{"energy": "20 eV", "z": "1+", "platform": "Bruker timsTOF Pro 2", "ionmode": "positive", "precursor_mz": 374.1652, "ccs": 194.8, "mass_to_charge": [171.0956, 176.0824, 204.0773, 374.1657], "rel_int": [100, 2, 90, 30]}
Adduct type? [M+H]+
Neutral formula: C18H23N5O2S
Putative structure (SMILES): n1c(C(C)CC)csc1N(C)C(=O)Cc1c(C)nc2cc(=O)[nH]n2c1C
